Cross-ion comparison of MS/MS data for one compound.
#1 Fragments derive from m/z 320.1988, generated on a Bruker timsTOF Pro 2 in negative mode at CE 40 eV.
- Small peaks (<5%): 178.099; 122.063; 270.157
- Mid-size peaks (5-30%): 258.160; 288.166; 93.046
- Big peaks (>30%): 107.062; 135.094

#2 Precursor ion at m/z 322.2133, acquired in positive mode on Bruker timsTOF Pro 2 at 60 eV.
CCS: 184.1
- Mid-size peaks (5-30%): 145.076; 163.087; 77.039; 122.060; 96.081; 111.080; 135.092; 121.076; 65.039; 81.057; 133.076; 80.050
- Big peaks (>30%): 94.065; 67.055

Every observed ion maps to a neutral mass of 321.2061 from 320.1988 as [M-H]-; 321.2060 from 322.2133 as [M+H]+.
formula	C17H27N3O3
fragments	from the [M-H]- precursor, 178.099 C9H12N3O-, 135.094 C8H11N2-, 93.046 C5H5N2-
name	N-[1-(4-methoxyoxan-4-yl)ethyl]-2-methyl-4-(propan-2-yl)pyrimidine-5-carboxamide
smiles	COC1(C(C)NC(=O)c2cnc(C)nc2C(C)C)CCOCC1
